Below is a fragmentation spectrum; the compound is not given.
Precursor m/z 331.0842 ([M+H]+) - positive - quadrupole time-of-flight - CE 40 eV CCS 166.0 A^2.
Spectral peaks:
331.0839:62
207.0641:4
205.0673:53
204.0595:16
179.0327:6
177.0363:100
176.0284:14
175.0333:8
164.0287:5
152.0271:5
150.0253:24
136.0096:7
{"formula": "C13H13F3N4OS", "smiles": "O=C(NCC(F)(F)F)C1CCCN1c1ncnc2ccsc12", "name": "1-{thieno[3,2-d]pyrimidin-4-yl}-N-(2,2,2-trifluoroethyl)pyrrolidine-2-carboxamide"}
